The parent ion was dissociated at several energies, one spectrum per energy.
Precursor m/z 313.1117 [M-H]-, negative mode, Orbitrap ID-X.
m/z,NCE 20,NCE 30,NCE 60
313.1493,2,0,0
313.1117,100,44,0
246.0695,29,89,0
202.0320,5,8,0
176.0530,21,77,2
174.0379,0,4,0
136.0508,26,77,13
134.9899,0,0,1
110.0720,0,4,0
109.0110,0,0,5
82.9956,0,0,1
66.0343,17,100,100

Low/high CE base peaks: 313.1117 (C16H17N4OS-) / 66.0343 (C4H4N-).
- For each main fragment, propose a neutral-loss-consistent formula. 246.0695 C12H12N3OS-, 176.0530 C10H10NS-, 136.0508 C6H6N3O-, 66.0343 C4H4N-
- Based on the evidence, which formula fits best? C16H18N4OS
- Proposed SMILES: c1cccn1C(CC(=O)Nc1c(C)n[nH]c1C)c1ccsc1
- Title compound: EiM08-39301
